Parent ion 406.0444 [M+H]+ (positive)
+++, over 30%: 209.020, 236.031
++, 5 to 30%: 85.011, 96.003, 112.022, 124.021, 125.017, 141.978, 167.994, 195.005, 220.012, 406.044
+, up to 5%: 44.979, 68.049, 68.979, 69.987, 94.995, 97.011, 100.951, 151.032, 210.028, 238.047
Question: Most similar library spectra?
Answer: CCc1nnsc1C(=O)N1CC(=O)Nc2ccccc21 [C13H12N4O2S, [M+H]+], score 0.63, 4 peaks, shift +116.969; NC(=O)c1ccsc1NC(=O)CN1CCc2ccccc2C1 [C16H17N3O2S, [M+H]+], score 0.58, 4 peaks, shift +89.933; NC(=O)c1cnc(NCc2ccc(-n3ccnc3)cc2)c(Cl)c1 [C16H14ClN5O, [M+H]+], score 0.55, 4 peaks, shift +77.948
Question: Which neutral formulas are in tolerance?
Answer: C18H16ClN3O2S2 (-0.3 ppm), C10H13FN9O2PS2 (+3.9 ppm), C10H15Cl2F2N7O2S (+4.5 ppm); 122 CHNOPSFCl formulas within 5 ppm
Question: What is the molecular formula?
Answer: C18H16ClN3O2S2
Question: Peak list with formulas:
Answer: 236.031 C10H10N3S2+, 209.020 C9H9N2S2+, 96.003 C5H4S+
Question: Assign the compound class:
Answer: Benzenoids / Phenol ethers
Question: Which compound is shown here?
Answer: GNF-Pf-2618
Question: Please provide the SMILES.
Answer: c1sc(C)nc1-c1nc2c(s1)CN(C(=O)COc1ccc(Cl)cc1)CC2
Question: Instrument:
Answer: Orbitrap ID-X, MSn scans merged into one pseudo-MS2
Question: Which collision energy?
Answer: NCE 20/40/45/60 merged
